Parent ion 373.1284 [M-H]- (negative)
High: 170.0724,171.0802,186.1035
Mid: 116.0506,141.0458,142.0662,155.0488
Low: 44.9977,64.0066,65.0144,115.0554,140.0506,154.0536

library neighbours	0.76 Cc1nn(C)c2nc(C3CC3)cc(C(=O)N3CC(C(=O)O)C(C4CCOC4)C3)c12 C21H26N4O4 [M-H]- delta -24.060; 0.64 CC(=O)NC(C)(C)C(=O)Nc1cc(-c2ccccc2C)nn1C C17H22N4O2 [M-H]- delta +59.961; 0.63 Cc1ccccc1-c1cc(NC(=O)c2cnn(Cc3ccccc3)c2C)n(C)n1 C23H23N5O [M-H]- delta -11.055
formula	C19H17F3N4O
precursor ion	C19H16F3N4O-
fragments	186.1035 C11H12N3-, 171.0802 C10H9N3-, 170.0724 C10H8N3-, 142.0662 C10H8N-
smiles	Cc1nn(C)c(NC(=O)NCc2cc(F)c(F)c(F)c2)c1-c1ccccc1
instrument	Orbitrap ID-X, MSn scans merged into one pseudo-MS2
collision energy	stepped or merged NCE 20/30/40/60
